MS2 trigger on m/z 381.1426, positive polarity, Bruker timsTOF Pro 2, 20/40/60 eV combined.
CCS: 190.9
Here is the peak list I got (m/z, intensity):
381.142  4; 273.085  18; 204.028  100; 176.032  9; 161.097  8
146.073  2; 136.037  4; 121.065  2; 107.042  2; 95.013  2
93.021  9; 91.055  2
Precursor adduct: [M+H]+
Neutral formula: C19H19F3N2O3
Q: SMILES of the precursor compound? COc1ccc(C2CCCN2C(=O)c2ccc(OCC(F)(F)F)nc2)cc1
